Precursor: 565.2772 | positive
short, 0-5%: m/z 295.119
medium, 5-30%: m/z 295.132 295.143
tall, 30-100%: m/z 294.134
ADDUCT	[2M+Na]+
FORMULA	C14H17N5O
INSTRUMENT	Bruker timsTOF Pro 2
COLLISION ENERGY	20/40/60 eV combined
CCS	238.6
